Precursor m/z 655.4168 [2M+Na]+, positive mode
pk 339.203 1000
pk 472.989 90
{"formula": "C19H28N2O2", "rdbe": "7", "instrument": "Bruker timsTOF Pro 2", "collision_energy": "60 eV", "ccs": "259.9"}
